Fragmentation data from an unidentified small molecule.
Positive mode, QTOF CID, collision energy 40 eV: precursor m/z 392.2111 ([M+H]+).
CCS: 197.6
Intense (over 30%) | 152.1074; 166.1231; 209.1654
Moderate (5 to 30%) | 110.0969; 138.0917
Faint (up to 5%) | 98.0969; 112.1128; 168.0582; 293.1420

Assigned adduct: [M+H]+. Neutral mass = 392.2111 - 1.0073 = 391.2038 Da.
Formula: C21H30ClN3O2, +3.0 ppm, RDBE 8 (one of 63 candidates at 10 ppm).
My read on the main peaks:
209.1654 C12H21N2O+, loss of C9H10ClNO
166.1231 C10H16NO+, loss of C11H15ClN2O
152.1074 C9H14NO+, loss of C12H17ClN2O
138.0917 C8H12NO+, loss of C13H19ClN2O
110.0969 C7H12N+, loss of C14H19ClN2O2
The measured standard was N-(2-chloro-4,6-dimethylphenyl)-2-{2-oxo-[1,4'-bipiperidin]-1'-yl}propanamide (C21H30ClN3O2), SMILES Cc1cc(C)c(NC(=O)C(C)N2CCC(N3CCCCC3=O)CC2)c(Cl)c1.
Other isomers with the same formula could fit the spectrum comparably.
